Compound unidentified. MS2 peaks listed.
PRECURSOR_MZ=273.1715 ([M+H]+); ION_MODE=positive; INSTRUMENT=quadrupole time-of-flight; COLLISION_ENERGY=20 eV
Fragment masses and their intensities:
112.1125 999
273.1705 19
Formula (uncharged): C15H20N4O
Top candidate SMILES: C1CCC(c2nc(Cc3cccnc3)no2)N1CCC
